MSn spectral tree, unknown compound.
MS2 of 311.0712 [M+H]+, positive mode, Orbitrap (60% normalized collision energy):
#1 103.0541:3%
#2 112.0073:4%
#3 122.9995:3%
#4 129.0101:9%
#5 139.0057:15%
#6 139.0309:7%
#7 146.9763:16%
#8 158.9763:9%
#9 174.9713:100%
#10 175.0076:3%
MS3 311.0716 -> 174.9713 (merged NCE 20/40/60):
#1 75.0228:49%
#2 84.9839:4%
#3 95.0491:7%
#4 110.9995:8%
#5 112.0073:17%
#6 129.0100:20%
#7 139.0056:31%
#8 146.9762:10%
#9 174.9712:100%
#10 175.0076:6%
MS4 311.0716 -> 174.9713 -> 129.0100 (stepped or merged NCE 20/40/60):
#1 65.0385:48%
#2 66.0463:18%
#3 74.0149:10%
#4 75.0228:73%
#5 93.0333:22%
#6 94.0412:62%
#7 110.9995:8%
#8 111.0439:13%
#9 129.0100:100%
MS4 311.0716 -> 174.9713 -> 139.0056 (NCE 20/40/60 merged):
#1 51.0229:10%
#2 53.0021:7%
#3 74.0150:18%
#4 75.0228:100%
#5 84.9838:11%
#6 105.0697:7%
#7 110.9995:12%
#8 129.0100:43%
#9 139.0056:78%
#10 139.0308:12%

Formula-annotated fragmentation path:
C15H17Cl2N2O+ -(C8H12N2)-> C7H5Cl2O+
FORMULA: C15H16Cl2N2O
SMILES: C(NCc1cccnc1)c1cc(Cl)cc(Cl)c1OCC
